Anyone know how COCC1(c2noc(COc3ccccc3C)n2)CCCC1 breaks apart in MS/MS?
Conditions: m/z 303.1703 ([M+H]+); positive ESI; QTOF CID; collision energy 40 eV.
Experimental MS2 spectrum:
Strong, over 30%: 79.0551 [C6H7+], 81.0708 [C6H9+], 91.0548 [C7H7+]
Medium, 5 to 30%: 77.0394 [C6H5+], 106.0657, 107.0621 [C6H7N2+], 121.0653 [C8H9O+], 164.0954 [C9H12N2O+]
Collision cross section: 169.9
